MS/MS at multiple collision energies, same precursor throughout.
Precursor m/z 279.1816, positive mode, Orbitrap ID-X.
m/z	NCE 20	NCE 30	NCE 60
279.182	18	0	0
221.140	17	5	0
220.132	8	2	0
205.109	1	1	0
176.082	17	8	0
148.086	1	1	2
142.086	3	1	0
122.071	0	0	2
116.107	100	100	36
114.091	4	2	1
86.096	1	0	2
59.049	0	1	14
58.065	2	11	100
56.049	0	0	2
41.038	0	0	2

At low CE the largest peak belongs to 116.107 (C6H14NO+); by high CE, 58.065 (C3H8N+) is largest.
{"adduct": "[M+H]+", "fragments": "221.140 C11H17N4O+; 176.082 C9H10N3O+; 116.107 C6H14NO+; 59.049 C3H7O+; 58.065 C3H8N+", "formula": "C14H22N4O2", "smiles": "CCN(Cc1cc(-c2cnn(C)c2C)no1)C(C)CO"}
